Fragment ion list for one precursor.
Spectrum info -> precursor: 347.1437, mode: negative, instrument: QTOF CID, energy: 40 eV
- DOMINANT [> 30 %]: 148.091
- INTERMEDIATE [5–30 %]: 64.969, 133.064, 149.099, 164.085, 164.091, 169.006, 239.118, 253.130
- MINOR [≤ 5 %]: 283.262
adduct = [M-H]-
fragments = 169.006 C6H5N2O2S-, 148.091 C10H12O-, 133.064 C9H9O-, 64.969 HO2S-
formula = C18H24N2O3S
rdbe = 8
smiles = CCOc1cc(C)c(S(=O)(=O)NCc2cccnc2)cc1C(C)C
name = 4-ethoxy-2-methyl-5-(propan-2-yl)-N-[(pyridin-3-yl)methyl]benzene-1-sulfonamide
